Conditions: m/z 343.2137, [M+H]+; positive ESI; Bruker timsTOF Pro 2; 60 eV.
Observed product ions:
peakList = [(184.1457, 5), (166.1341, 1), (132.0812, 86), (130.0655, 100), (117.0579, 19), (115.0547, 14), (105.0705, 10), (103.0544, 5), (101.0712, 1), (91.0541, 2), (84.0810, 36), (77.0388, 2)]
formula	C19H26N4O2
groups	amide; lactam; secondary amine; benzene ring; piperidine; piperazine
smiles	N1(C(=O)C2Cc3ccccc3CN2)CCCC(N2CCNCC2=O)C1
